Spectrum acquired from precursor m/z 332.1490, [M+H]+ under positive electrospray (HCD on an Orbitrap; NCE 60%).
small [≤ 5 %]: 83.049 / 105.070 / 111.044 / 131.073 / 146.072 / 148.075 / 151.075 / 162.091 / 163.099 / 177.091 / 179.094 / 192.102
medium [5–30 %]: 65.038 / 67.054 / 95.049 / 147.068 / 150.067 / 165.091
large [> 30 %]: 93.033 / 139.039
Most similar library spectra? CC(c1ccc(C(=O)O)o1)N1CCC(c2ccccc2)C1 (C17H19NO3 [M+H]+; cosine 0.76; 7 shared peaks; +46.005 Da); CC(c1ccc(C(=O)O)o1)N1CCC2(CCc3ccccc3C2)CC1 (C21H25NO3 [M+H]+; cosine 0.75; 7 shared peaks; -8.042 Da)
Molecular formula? C18H21NO5
Q: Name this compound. 5-[1-(6,7-dimethoxy-1,2,3,4-tetrahydroisoquinolin-2-yl)ethyl]furan-2-carboxylic acid
2D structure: COc1cc2c(cc1OC)CN(C(C)c1ccc(C(=O)O)o1)CC2
